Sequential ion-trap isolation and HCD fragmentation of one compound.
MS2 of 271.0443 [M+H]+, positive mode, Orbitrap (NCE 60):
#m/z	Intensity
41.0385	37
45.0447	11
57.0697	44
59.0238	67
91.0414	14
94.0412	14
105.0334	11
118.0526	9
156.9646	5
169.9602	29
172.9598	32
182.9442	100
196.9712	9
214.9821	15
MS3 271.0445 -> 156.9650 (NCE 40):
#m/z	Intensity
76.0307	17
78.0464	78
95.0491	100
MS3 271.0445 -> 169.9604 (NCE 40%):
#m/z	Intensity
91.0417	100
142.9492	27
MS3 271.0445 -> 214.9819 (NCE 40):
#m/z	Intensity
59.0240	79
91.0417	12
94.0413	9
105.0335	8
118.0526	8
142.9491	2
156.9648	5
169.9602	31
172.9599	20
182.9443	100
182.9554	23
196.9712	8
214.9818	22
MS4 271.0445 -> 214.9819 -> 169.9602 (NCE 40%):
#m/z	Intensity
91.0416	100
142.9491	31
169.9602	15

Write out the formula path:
C11H16BrN2O+ -(C5H10N2O)-> C6H6Br+
C11H16BrN2O+ -(C5H11NO)-> C6H5BrN+
C11H16BrN2O+ -(C4H8)-> C7H8BrN2O+ -(CH3NO)-> C6H5BrN+
FORMULA: C11H15BrN2O
SMILES: CCCCNNC(=O)c1ccc(Br)cc1
